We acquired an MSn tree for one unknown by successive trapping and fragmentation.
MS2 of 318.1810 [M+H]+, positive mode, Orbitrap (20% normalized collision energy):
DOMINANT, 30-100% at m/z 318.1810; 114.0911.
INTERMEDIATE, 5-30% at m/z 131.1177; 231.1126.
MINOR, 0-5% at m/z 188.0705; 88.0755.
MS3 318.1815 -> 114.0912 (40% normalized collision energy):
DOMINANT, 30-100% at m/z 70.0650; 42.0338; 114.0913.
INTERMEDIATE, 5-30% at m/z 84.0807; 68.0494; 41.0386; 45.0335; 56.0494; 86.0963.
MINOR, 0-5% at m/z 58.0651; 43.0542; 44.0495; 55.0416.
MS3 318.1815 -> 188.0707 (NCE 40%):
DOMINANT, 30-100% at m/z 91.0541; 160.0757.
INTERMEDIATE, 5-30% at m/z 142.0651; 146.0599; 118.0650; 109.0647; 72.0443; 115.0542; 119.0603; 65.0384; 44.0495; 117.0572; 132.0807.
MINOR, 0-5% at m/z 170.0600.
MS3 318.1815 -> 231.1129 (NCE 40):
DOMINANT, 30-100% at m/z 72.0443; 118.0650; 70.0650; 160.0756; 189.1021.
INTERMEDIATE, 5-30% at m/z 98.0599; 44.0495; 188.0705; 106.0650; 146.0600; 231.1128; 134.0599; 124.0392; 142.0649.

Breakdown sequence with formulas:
C17H24N3O3+ -(C11H12N2O2)-> C6H12NO+
C17H24N3O3+ -(C6H14N2O)-> C11H10NO2+
C17H24N3O3+ -(C4H9NO)-> C13H15N2O2+
FORMULA	C17H23N3O3
SMILES	C1COCCN1CCNC1CC(=O)N(c2ccc(C)cc2)C1=O
NAME	1-(4-methylphenyl)-3-{[2-(4-morpholinyl)ethyl]amino}-2,5-pyrrolidinedione
